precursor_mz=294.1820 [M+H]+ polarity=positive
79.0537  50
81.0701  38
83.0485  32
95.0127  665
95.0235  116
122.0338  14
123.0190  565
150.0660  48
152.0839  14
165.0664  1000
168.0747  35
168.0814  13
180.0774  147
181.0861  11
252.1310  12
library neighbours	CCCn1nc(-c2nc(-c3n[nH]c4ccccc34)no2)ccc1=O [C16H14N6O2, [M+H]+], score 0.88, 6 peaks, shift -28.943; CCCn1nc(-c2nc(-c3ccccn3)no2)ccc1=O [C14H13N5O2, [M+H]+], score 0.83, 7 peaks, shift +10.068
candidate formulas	C12H24FN3O4 (-1.2 ppm), C15H23N3O3 (+2.7 ppm), C10H24ClN7O (+5.6 ppm); 14 CHNOPSFCl formulas within 10 ppm
formula	C15H23N3O3
smiles	CCCn1nc(C(=O)N(CC)CC2CCOC2)ccc1=O
instrument	Bruker timsTOF Pro 2
collision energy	40 eV
ccs	169.0
